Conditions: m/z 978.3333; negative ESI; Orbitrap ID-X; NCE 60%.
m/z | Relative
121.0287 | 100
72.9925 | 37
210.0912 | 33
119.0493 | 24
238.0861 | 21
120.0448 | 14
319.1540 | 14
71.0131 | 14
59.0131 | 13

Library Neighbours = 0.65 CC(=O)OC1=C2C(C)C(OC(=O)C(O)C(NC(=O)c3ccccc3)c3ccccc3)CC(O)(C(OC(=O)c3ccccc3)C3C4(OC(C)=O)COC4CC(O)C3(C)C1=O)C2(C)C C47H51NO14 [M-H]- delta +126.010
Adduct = [M+Cl]-
Formula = C50H57NO17
Precursor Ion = C50H57ClNO17-
Class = Prenol lipids
Smiles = CC(=O)OC12COC1CC(OC1OCC(O)C(O)C1O)C1(C)C(=O)C(O)C3=C(C)C(OC(=O)C(O)C(NC(=O)c4ccccc4)c4ccccc4)CC(O)(C(OC(=O)c4ccccc4)C21)C3(C)C
Name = 10-Deacetyl-7-xylosyl Paclitaxel
